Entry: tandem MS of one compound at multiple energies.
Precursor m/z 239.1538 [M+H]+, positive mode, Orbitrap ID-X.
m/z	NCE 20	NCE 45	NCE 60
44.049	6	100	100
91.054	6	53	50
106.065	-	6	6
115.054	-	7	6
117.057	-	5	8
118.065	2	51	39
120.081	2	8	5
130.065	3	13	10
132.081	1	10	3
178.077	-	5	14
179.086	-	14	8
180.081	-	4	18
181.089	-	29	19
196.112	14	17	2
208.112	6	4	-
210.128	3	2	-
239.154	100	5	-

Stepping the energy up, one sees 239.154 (C16H19N2+) lose its lead to 44.049 (C2H6N+).
1. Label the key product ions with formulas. 196.112 C14H14N+; 181.089 C13H11N+; 180.081 C13H10N+; 179.086 C14H11+; 178.077 C14H10+; 132.081 C9H10N+; 130.065 C9H8N+; 118.065 C8H8N+
2. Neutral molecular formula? C16H18N2
3. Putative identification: Nomifensine
4. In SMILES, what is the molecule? CN1Cc2c(N)cccc2C(c2ccccc2)C1
